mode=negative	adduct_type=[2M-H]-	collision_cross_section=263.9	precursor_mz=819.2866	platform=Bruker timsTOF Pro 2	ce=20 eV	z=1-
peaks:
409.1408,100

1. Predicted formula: C18H18F4N6O
